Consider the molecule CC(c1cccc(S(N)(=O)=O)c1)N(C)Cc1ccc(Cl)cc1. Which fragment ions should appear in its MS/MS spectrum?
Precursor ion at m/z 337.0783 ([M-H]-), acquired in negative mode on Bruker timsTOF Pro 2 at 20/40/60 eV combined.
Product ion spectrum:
{"mzs": [118.0660, 133.0759, 182.0283, 184.0432, 197.0395, 337.0786], "intensities": [17, 3, 62, 11, 20, 100], "ion": ["C8H8N-", "", "C8H8NO2S-", "C8H10NO2S-", "", "C16H18ClN2O2S-"]}
